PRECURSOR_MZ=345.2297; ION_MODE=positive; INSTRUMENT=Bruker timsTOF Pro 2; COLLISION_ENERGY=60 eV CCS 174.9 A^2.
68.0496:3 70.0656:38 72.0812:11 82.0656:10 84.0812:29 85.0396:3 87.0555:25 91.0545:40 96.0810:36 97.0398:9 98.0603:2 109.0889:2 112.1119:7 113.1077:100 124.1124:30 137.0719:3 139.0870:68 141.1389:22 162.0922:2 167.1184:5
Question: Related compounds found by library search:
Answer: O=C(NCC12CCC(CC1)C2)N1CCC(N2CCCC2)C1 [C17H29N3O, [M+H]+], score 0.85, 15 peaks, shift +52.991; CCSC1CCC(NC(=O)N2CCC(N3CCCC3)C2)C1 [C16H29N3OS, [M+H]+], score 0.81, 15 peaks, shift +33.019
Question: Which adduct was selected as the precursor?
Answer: [M+H]+
Question: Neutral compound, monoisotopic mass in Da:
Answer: 344.2212
Question: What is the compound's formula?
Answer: C19H28N4O2
Question: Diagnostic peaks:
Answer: 91.0545 = benzyl/tropylium; 70.0656 = pyrrolinium (proline/pyrrolidine immonium)
Question: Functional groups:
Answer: amide; tertiary amine; urea; benzene ring; pyrrolidine
Question: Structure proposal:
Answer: c1ccccc1CC(=O)NCCNC(=O)N1CCC(N2CCCC2)C1
